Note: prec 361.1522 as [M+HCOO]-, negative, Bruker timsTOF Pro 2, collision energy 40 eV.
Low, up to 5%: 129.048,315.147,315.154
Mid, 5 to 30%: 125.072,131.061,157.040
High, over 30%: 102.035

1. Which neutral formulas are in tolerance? C16H20N4O3 (+1.4 ppm), C14H22F2N4S (+2.1 ppm), C11H21ClN8O (+4.2 ppm); 37 CHNOPSFCl formulas within 10 ppm
2. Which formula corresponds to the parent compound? C16H20N4O3
3. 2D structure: C(NC(=O)NC1CCCN(C(=O)OC)C1)c1ccc(C#N)cc1
